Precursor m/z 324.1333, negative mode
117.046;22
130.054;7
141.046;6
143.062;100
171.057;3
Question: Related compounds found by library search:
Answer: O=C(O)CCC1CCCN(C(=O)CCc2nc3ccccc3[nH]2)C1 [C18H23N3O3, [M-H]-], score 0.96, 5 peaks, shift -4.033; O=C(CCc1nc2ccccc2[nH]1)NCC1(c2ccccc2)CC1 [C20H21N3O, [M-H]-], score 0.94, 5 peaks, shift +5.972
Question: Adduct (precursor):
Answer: [M-H]-
Question: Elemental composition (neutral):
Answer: C16H18F3N3O
Question: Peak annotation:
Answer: 143.062 C9H7N2-, 130.054 C8H6N2-, 117.046 C7H5N2-
Question: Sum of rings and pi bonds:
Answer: 8
Question: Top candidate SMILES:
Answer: O=C(CCc1nc2ccccc2[nH]1)N1CCCC(C(F)(F)F)C1
Question: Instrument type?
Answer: Bruker timsTOF Pro 2
Question: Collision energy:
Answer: 60 eV
Question: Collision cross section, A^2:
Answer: 167.3
